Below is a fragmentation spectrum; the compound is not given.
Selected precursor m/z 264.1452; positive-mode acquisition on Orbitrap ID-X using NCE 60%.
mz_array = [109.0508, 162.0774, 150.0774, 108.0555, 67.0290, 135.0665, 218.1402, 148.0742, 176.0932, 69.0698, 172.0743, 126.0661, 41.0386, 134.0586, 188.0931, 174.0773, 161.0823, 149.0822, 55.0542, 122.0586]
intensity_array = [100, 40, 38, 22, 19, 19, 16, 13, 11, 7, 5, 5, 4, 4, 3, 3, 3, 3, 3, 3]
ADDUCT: [M+H]+
FORMULA: C12H17N5O2
SMILES: CCCCC(Nc1cc(C)nc2ncnn12)C(=O)O
